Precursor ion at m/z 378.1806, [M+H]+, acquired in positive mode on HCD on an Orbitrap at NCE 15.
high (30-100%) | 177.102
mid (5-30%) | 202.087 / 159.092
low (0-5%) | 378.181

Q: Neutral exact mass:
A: 377.1739
Q: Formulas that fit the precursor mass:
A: C12H29FN3O7P (+1.6 ppm), C22H23N3O3 (-1.6 ppm), C15H23N9OS (-3.5 ppm); 35 CHNOPSFCl formulas within 5 ppm
Q: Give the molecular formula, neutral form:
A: C22H23N3O3
Q: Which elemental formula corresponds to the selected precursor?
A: C22H24N3O3+
Q: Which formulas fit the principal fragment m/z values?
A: 202.087 C12H12NO2+, 177.102 C10H13N2O+, 159.092 C10H11N2+
Q: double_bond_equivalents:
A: 13
Q: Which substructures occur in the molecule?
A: amide; lactam; benzene ring
Q: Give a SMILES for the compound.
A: O=C1Cc2cc(CCCC(=O)Nc3ccccc3N3CCCC3=O)ccc2N1
